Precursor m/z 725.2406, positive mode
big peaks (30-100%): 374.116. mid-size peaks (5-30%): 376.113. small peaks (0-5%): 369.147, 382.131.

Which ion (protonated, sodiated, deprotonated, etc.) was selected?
[2M+Na]+
Suggest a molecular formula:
C16H21N3O4S
Instrument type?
Bruker timsTOF Pro 2
Energy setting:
20 eV
CCS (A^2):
252.5
